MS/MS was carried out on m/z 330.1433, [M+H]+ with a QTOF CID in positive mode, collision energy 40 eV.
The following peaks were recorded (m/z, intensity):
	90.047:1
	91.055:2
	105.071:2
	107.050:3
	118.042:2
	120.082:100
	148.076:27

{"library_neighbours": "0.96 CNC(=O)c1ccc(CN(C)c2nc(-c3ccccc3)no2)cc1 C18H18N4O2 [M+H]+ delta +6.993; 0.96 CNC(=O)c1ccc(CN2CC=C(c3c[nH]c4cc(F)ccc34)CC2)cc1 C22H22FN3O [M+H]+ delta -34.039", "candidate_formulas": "C10H16FN9O3 (0.0 ppm), C12H19F4N3O3 (-0.7 ppm), C16H22F2NO2P (+1.2 ppm), C9H23N5O6S (-2.7 ppm), C15H18F3N3O2 (+2.8 ppm); 48 CHNOPSFCl formulas within 10 ppm", "formula": "C15H18F3N3O2", "precursor_ion": "C15H19F3N3O2+", "smiles": "CNC(=O)c1ccc(CN2CC(C(N)=O)C(C(F)(F)F)C2)cc1"}
